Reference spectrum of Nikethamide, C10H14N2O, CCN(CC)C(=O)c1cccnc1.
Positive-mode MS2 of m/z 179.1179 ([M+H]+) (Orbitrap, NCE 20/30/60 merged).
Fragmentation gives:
ions = [
    (44.013, 0.06),
    (53.038, 0.14),
    (72.044, 0.06),
    (72.080, 0.26),
    (80.049, 0.38),
    (86.003, 0.05),
    (96.044, 0.05),
    (101.003, 0.03),
    (108.044, 1.00),
    (179.118, 0.95)
]
